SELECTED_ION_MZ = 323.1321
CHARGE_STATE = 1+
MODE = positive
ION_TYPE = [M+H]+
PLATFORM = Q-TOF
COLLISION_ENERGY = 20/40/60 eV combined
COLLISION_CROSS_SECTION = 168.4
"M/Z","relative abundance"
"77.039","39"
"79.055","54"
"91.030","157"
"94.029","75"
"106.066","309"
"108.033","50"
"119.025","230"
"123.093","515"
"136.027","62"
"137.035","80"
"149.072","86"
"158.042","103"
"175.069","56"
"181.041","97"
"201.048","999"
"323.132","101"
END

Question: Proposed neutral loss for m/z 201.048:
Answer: C7H10N2
Question: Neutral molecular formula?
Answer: C15H16F2N4O2
Question: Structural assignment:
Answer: Cc1cccc(CNC(=O)Nc2cccc(OCC(F)F)n2)n1
